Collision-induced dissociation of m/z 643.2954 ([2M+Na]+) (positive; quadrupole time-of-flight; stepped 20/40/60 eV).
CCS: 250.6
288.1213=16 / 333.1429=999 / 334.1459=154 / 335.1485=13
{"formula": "C15H22N2O5", "precursor_ion": "C30H44N4NaO10+", "fragments": "333.1429 C15H22N2NaO5+", "groups": "amide, alcohol, methoxy, benzene ring", "smiles": "C(C)(C)COc1cc(OC)ccc1C(=O)NCC(O)C(N)=O"}
